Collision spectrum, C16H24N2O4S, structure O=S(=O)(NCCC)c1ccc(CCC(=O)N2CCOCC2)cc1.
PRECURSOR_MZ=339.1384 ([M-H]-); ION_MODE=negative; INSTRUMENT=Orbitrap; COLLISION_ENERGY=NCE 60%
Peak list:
41.0028 [6] "C2HO-" | 59.0132 [78] | 63.9618 [44] "O2S-" | 64.9697 [100] "HO2S-" | 86.0605 [5] "C4H8NO-" | 120.0117 [6] "C3H6NO2S-" | 122.0274 [18] "C3H8NO2S-" | 128.0710 [7] "C6H10NO2-" | 211.0664 [4] "C10H13NO2S-" | 218.1177 [10] "C13H16NO2-" | 282.0796 [12] "C13H16NO4S-" | 339.1375 [6] "C16H23N2O4S-"
